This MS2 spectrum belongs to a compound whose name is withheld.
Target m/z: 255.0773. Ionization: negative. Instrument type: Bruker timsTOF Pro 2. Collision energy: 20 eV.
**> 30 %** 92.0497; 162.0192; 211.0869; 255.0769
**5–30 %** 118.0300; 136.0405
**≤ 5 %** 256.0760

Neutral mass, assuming [M-H]-: 255.0773 + 1.0073 = 256.0846 Da.
Candidates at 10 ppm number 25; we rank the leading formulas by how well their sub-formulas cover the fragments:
C14H12N2O3 -0.8 ppm, 99%
C8H13N6O2P +3.2 ppm, 99%
C7H9FN8O2 +5.2 ppm, 99%
C11H13FN2O4 -5.3 ppm, 99%
Equal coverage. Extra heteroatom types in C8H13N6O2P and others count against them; C14H12N2O3 stands (-0.8 ppm, RDBE 10).
Fragment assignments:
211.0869 C13H11N2O-, loss of carbon dioxide (CO2)
162.0192 C8H4NO3-, loss of C6H7N
136.0405 C7H6NO2-, loss of C7H5NO
118.0300 C7H4NO-, loss of C7H7NO2
92.0497 C6H6N-, loss of C8H5NO3
Proposed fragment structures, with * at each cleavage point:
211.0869 *c1ccc(NC(=O)Cc2cccnc2)cc1
162.0192 *C(=O)Nc1ccc(C(=O)O)cc1
136.0405 *Nc1ccc(C(=O)O)cc1
118.0300 *C(=O)Cc1cccnc1
It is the C14H12N2O3 compound drawn as O=C(Cc1cccnc1)Nc1ccc(C(=O)O)cc1.
